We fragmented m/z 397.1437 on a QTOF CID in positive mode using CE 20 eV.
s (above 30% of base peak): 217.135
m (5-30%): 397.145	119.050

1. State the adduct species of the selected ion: [M+H]+
2. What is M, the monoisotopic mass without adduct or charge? 396.1353
3. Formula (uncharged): C21H21ClN4O2
4. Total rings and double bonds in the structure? 13
5. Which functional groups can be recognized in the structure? amide, tertiary amine, benzene ring, piperazine, aryl chloride
6. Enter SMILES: Cc1ccc(C(=O)N2CCN(Cc3nnc(-c4ccccc4Cl)o3)CC2)cc1
